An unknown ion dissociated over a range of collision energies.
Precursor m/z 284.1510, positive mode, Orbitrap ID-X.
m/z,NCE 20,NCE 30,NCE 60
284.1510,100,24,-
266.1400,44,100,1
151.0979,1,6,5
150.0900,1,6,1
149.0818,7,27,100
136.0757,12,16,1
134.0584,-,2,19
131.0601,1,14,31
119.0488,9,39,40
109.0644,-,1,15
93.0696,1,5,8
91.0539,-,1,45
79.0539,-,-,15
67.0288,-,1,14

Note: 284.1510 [C15H18N5O+] is the top peak at low CE, replaced by 149.0818 [C7H9N4+] once the energy is high.
adduct	[M+H]+
fragments	266.1400 C15H16N5+, 149.0818 C7H9N4+, 136.0757 C8H10NO+, 134.0584 C6H6N4+, 119.0488 C8H7O+, 91.0539 C7H7+, 79.0539 C6H7+
formula	C15H17N5O
smiles	CCc1nn(C)c2n[nH]c(NC(=O)c3ccc(C)cc3)c12
